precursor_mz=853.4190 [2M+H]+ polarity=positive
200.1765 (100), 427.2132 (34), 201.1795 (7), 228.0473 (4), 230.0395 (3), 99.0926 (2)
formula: C18H30N6O4S
fragments: 200.1765 C10H22N3O+
rdbe: 7
smiles: CCN(CC)C(=O)CN1CCN(C(=O)Nc2ccnn2C2CCS(=O)(=O)C2)CC1
instrument: Bruker timsTOF Pro 2
collision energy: 40 eV
ccs: 280.6
